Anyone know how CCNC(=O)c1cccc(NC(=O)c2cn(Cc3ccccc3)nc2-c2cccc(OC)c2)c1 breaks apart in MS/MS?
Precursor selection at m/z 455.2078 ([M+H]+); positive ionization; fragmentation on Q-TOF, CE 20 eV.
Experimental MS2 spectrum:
peaks:
  91.0552: 4  # C7H7+
  201.0667: 10  # C11H9N2O2+
  265.1343: 4  # C17H17N2O+
  291.1133: 100  # C18H15N2O2+
  410.1513: 56  # C25H20N3O3+
  455.2091: 60  # C27H27N4O3+
